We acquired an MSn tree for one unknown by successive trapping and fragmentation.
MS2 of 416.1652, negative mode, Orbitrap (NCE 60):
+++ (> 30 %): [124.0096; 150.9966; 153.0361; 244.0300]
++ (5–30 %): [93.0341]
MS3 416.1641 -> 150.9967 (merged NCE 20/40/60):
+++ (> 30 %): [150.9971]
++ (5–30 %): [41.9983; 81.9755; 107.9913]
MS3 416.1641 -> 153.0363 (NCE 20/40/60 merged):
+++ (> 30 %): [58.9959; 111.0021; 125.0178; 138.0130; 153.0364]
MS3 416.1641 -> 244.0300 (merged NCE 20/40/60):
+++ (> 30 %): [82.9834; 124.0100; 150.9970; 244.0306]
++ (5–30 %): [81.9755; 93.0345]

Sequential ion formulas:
C21H26N3O4S- -(C15H23NO3)-> C6H3N2OS-
C21H26N3O4S- -(C15H19O4)-> C6H7N3S-
C21H26N3O4S- -(C9H18NO2)-> C12H8N2O2S-
Q: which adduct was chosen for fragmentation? [M-H]-. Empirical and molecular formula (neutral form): C21H27N3O4S. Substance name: autogramin-2. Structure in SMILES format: CC(C)Oc1ccc(C(=O)Nc2nc3c(s2)CN(C(=O)OC(C)(C)C)CC3)cc1.
